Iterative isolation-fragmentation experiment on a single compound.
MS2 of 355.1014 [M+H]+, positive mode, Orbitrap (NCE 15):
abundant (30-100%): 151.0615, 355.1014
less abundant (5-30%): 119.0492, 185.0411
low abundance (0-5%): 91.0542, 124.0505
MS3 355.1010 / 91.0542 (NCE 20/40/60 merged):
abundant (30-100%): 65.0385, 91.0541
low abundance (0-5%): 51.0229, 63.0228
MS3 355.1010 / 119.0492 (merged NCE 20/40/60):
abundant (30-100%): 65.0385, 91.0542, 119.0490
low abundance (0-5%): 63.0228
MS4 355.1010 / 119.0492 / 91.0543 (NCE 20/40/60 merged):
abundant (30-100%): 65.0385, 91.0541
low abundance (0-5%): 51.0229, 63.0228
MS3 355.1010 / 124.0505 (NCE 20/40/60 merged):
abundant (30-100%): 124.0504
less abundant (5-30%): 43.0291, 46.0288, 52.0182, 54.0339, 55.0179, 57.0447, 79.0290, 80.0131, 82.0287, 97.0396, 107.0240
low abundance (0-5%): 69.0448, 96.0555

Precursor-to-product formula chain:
C15H14F3N4O3+, minus C8H7F3N4O3 gives C7H7+
C15H14F3N4O3+, minus C7H7F3N4O2 gives C8H7O+, minus CO gives C7H7+
{"formula": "C15H13F3N4O3", "smiles": "Cc1noc2ncnc(NC(CO)c3ccccc3OC(F)(F)F)c12"}
